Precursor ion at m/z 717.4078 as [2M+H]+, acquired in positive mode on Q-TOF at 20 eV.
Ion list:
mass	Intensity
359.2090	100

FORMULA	C19H26N4O3
FRAGMENTS	359.2090 C19H27N4O3+
